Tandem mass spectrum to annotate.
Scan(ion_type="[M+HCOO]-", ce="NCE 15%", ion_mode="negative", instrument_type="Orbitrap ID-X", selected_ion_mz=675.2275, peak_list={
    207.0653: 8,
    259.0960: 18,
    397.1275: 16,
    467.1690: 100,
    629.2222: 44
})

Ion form [M+HCOO]-; neutral M computed as 675.2275 - 44.9982 = 630.2293.
Even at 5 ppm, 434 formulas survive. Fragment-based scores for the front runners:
C26H34ClF3N8O5 0.0 ppm, 100%
C32H35ClN8O2S +0.1 ppm, 100%
C29H38N6O6S2 -0.2 ppm, 100%
C32H38O13 -3.1 ppm, 100%
Candidate C32H38O13 preferred (-3.1 ppm, RDBE 14); candidates such as C29H38N6O6S2 achieve the same coverage only with more heteroatom kinds.
Fragments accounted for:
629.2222 C32H37O13-, loss of formic acid from the adduct (CH2O2)
467.1690 C26H27O8-, loss of C7H12O7
397.1275 C22H21O7-, loss of C11H18O8
259.0960 C15H15O4-, loss of C18H24O11
207.0653 C11H11O4-, loss of C22H28O11
These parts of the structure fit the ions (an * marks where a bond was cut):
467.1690 *OC1OC=C(C(=O)OCCc2ccc(O)cc2)C(CC(=O)OCCc2ccc(O)cc2)C1=CC
397.1275 *OC=C(C(=O)OCCc1ccc(O)cc1)C(*)CC(=O)OCCc1ccc(O)cc1
207.0653 *OC=C(*)C(=O)OCCc1ccc(O)cc1
The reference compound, C(C(=O)OCCc1ccc(O)cc1)C1C(C(=O)OCCc2ccc(O)cc2)=COC(OC2OC(CO)C(O)C(O)C2O)C1=CC, has the formula C32H38O13.
Biosynthesis-based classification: Terpenoids; Monoterpenoids; Secoiridoid monoterpenoids
Taxa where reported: Fraxinus ornus, Fraxinus griffithii, Fraxinus formosana
